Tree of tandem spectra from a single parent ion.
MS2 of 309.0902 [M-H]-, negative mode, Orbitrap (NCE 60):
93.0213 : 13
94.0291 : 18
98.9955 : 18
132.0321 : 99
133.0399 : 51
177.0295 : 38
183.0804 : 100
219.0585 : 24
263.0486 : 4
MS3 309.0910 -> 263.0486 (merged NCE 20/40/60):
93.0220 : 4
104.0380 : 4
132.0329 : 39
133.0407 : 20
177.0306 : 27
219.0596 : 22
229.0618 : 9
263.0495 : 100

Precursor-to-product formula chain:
C14H17N2O4S- -(C2H6O)-> C12H11N2O3S-
Formula: C14H18N2O4S
Smiles: CCOC(=O)CNC(=O)c1ccnc(OC2CCSC2)c1
